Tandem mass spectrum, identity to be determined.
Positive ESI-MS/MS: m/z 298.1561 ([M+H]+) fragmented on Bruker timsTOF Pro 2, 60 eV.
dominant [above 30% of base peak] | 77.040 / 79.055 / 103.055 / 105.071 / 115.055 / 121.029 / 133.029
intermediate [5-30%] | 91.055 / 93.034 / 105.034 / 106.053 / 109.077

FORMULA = C17H19N3O2
SMILES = C=CCOc1ccccc1C(=O)N1CCC(c2ncc[nH]2)C1
